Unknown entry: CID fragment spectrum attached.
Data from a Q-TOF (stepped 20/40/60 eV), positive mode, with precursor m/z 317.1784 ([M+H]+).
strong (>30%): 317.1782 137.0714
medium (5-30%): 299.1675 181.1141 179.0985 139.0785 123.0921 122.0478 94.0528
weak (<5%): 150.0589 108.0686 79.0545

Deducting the [M+H]+ adduct from the precursor gives 317.1784 - 1.0073 = 316.1711 Da.
24 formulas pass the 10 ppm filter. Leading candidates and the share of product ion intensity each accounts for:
C14H22F2N4O2 +0.1 ppm, 92%
C15H26FN2O2P -1.5 ppm, 92%
C16H26ClFN2O -2.0 ppm, 82%
C17H21FN4O +3.7 ppm, 97%
C14H25FN4OS -6.9 ppm, 92%
Formula C17H21FN4O matches the most product ion signal (+3.7 ppm, 9 rings plus double bonds).
Key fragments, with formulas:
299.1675 C17H20FN4+, loss of water (H2O)
181.1141 C10H14FN2+, loss of C7H8N2O
179.0985 C10H12FN2+, loss of C7H10N2O
139.0785 C8H10FN+, loss of C9H12N3O
137.0714 C7H9N2O+, loss of C10H13FN2
122.0478 C6H6N2O+, loss of C11H16FN2
94.0528 C5H6N2+, loss of C12H16FN2O
It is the C17H21FN4O compound drawn as C1CCN(c2cccc(F)c2NC(=O)c2cc(C(C)C)[nH]n2)C1.
